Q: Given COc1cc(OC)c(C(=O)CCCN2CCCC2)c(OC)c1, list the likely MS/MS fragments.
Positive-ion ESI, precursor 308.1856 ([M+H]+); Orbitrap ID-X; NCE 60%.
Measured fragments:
69.033:13 C4H5O+;70.065:15 C4H8N+;71.049:7 C4H7O+;72.081:4 C4H10N+;98.060:12 C5H8NO+;121.065:8 C8H9O+;123.080:4 C8H11O+;136.052:5 C8H8O2+;139.075:8 C8H11O2+;140.107:10 C8H14NO+;
151.075:4 C9H11O2+;152.047:5 C8H8O3+;178.063:5 C10H10O3+;180.042:13 C9H8O4+;181.086:22 C10H13O3+;191.070:11 C11H11O3+;195.065:100 C10H11O4+;195.101:9 C11H15O3+;204.078:4 C12H12O3+;237.112:10 C13H17O4+
